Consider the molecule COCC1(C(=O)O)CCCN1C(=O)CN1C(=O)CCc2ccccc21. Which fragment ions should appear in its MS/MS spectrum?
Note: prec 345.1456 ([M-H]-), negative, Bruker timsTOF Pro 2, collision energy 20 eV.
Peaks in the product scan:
strong (>30%): 186.056 269.129 345.145
medium (5-30%): 158.082
weak (<5%): 75.008
Ion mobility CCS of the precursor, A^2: 183.7
